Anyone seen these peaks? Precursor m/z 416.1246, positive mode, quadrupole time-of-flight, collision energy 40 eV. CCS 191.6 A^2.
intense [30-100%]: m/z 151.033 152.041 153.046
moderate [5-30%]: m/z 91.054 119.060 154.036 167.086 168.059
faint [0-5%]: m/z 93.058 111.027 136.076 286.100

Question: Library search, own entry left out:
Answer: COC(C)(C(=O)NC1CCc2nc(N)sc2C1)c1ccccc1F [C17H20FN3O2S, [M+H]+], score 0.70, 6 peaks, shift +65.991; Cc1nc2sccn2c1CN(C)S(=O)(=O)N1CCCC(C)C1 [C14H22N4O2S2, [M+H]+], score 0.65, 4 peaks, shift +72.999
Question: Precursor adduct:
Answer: [M+H]+
Question: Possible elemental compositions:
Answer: C21H19F2N3O2S (+1.7 ppm), C24H18FN3OS (+4.5 ppm), C14H25NO11S (+6.0 ppm), C11H20F6N5O3P (-8.4 ppm); 194 CHNOPSFCl formulas within 10 ppm
Question: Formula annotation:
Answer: C21H19F2N3O2S
Question: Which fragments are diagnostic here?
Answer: 91.054 = benzyl/tropylium
Question: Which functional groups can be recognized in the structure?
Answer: amide; benzene ring; thiazole; aryl fluoride
Question: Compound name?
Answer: N-[(6S)-2-amino-4,5,6,7-tetrahydro-1,3-benzothiazol-6-yl]-2-(3,4-difluorophenoxy)-2-phenylacetamide
Question: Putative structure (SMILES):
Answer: c1cccc(C(Oc2ccc(F)c(F)c2)C(=O)NC2CCc3nc(N)sc3C2)c1
